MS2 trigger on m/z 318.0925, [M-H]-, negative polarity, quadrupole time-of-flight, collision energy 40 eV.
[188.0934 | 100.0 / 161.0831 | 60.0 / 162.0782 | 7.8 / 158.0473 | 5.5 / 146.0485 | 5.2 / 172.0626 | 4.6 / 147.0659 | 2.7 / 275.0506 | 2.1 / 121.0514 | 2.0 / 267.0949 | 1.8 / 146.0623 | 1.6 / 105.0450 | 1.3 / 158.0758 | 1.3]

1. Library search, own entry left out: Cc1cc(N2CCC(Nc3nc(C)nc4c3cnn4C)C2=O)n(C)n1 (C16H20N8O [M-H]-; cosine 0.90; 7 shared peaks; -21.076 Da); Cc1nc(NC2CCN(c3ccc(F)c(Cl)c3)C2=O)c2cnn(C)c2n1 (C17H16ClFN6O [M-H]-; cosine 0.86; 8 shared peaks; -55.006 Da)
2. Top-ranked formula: C15H15ClFN5
3. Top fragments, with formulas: 188.0934 C9H10N5-; 172.0626 C8H6N5-; 162.0782 C7H8N5-; 161.0831 C8H9N4-
4. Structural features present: benzene ring; pyrazole; pyrimidine; aryl fluoride; aryl chloride
5. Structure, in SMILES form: Cc1nc(NC(C)c2ccc(F)cc2Cl)c2cnn(C)c2n1
6. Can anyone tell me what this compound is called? N-[(1R)-1-(2-chloro-4-fluorophenyl)ethyl]-1,6-dimethyl-1H-pyrazolo[3,4-d]pyrimidin-4-amine
